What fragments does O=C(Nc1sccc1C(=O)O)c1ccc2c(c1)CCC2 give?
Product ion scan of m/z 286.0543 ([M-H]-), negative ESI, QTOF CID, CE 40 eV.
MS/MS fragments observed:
mz,intensity,formula
96.999,100,C4H3NS-
242.065,32,C14H12NOS-
240.049,6,C14H10NOS-
161.061,5,
117.070,3,C9H9-
